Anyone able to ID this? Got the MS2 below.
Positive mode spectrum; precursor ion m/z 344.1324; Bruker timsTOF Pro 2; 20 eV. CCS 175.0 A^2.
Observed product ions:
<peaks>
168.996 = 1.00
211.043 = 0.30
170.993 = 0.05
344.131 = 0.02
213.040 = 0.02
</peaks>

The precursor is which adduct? [M+H]+
Give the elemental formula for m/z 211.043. C10H11O3S+
Determine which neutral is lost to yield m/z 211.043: C9H11N
Provide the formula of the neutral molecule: C19H21NO3S
Canonical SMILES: CC1CN(C(=O)c2ccccc2S(=O)(=O)C(C)C)c2ccccc21
